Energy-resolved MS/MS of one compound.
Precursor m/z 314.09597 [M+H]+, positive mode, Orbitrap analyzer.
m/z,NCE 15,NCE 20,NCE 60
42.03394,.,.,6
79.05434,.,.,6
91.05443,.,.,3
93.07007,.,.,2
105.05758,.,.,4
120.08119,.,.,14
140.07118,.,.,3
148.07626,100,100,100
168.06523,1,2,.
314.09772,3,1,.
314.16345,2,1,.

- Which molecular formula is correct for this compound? C16H15N3O2S
- Structure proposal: CN(C)c1ccc(C(=O)Nc2cc(-c3cccs3)no2)cc1
- What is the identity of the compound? 4-(DIMETHYLAMINO)-N-[3-(THIOPHEN-2-YL)-1,2-OXAZOL-5-YL]BENZAMIDE
